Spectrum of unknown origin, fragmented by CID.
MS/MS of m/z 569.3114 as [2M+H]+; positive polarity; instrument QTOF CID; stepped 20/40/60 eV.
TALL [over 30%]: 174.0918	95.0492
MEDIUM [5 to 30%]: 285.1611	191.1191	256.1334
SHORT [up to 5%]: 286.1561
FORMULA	C17H20N2O2
SMILES	Cc1ccc(CNCc2ccc(N3CCCC3=O)cc2)o1
